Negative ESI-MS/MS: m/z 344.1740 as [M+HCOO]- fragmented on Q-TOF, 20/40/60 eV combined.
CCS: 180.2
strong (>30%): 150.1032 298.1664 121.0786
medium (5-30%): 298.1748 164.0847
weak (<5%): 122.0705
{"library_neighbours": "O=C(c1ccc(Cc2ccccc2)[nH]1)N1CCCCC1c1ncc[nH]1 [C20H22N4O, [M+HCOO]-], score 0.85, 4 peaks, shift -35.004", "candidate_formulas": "C13H22FN5O2 (+0.1 ppm), C16H21N5O (+4.0 ppm), C11H27FN3O3P (-5.4 ppm), C15H25NO5 (+8.4 ppm); 15 CHNOPSFCl formulas within 10 ppm", "formula": "C16H21N5O", "fragments": "298.1664 C16H20N5O-, 150.1032 C8H12N3-, 121.0786 C7H9N2-", "smiles": "O=C(C1CCc2cn[nH]c2C1)N1CCC(c2c[nH]cn2)CC1"}
